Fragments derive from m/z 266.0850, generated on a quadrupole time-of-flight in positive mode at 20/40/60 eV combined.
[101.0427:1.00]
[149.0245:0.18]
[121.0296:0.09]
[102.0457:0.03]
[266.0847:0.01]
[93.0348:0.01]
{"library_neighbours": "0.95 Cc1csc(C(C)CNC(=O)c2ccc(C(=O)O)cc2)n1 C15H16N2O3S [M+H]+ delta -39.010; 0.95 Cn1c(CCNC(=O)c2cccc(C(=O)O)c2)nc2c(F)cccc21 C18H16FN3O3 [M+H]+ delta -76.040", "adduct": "[M+H]+", "formula": "C13H15NO3S", "groups": "carboxylic acid, amide, thioether, benzene ring", "name": "3-{[(thiolan-2-yl)methyl]carbamoyl}benzoic acid", "smiles": "O=C(O)c1cccc(C(=O)NCC2CCCS2)c1"}
